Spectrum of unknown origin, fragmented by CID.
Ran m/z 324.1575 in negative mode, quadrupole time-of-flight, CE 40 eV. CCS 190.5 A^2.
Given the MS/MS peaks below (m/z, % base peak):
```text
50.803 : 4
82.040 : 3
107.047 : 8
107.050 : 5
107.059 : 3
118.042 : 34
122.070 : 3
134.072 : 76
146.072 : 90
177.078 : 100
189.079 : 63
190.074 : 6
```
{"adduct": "[M-H]-", "neutral_mass": "325.1651", "precursor_ion": "C16H18N7O-", "fragments": "107.059 C6H7N2-, 107.047 C5H5N3-", "formula": "C16H19N7O", "groups": "amide; pyridine; piperidine; pyrazole", "smiles": "Cc1cc(C(=O)N2CCCCC2c2nc[nH]n2)c2cnn(C)c2n1"}
